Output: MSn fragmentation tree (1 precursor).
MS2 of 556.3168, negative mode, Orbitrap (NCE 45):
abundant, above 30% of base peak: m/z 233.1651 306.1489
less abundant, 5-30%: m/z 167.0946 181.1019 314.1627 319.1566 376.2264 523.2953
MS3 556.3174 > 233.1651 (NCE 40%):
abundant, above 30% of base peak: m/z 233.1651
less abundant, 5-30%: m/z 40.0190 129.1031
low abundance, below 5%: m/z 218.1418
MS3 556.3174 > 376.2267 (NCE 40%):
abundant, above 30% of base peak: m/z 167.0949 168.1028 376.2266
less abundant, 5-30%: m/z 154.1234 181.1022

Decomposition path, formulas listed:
C34H42N3O4- -(C20H21NO3)-> C14H21N2O-
C34H42N3O4- -(C9H12N2O2)-> C25H30NO2-
Which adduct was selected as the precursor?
[M-H]-
Chemical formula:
C34H43N3O4
Chemotaxonomic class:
Carboxylic acids and derivatives / Amino acids, peptides, and analogues
Structure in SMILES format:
C(=O)(NC(C)c1ccccc1)C(NC(=O)C(CCCc1ccc(-c2ccccc2)c(C)c1)CC(=O)NO)C(C)(C)C
